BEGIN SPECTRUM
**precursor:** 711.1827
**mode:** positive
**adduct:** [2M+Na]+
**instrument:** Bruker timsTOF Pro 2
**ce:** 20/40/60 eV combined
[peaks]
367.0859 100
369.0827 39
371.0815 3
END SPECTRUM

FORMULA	C15H21ClN2O3S
RDBE	6
